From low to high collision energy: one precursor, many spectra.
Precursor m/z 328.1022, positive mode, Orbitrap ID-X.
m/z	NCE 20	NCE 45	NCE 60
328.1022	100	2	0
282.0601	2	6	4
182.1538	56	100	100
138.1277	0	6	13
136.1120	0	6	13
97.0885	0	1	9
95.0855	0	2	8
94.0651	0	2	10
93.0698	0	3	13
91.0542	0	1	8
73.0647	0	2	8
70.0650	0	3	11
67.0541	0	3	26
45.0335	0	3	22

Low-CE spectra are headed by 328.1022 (C14H23BrN3O+); high-CE spectra are headed by 182.1538 (C11H20NO+).
{"adduct": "[M+H]+", "formula": "C14H22BrN3O", "smiles": "C(C)OCCN1C2CCC1CC(n1cc(Br)cn1)C2"}
